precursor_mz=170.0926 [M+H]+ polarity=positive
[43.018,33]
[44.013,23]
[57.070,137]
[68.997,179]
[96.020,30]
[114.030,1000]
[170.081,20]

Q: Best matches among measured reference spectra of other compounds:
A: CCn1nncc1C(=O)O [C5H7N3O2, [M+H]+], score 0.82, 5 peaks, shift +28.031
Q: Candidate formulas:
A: C7H11N3O2 (+1.2 ppm)
Q: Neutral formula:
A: C7H11N3O2
Q: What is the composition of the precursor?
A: C7H12N3O2+
Q: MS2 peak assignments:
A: 114.030 C3H4N3O2+; 57.070 C4H9+
Q: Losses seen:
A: C4H8 (butene) to 114.030
Q: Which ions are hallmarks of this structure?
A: 57.070 = butyl cation
Q: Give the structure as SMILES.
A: CC(C)(C)n1cc(C(=O)O)nn1
Q: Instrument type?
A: Orbitrap ID-X
Q: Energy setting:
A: 20% (normalized)
